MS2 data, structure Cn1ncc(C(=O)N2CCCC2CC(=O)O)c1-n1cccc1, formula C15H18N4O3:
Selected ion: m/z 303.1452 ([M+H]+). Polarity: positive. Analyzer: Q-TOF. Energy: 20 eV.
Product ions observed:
|| MZ || int || Annotation ||
|| 174.0666 || 100 || C9H8N3O+ ||
|| 285.1349 || 6 || C15H17N4O2+ ||
|| 243.1248 || 5 || C13H15N4O+ ||
|| 303.1464 || 5 || C15H19N4O3+ ||
